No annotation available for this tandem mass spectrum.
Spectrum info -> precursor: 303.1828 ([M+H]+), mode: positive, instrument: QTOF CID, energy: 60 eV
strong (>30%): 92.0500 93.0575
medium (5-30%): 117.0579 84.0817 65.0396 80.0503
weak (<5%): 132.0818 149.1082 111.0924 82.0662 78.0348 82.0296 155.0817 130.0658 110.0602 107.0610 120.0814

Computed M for [M+H]+: 303.1828 - 1.0073 = 302.1755
Taking C16H22N4O2 from the 18 candidates at 10 ppm (+4.1 ppm error, RDBE 8).
Product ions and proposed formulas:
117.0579 C8H7N+, loss of C8H16N3O2
93.0575 C6H7N+, loss of C10H16N3O2
92.0500 C6H6N+, loss of C10H17N3O2
84.0817 C5H10N+, loss of C11H13N3O2
65.0396 C5H5+, loss of C11H18N4O2
Proposed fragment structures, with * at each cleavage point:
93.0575 *Cc1ccccn1
92.0500 *Cc1ccccn1
Compound: O=C1NCCCCC1NC(=O)N(Cc1ccccn1)C1CC1; Formula: C16H22N4O2
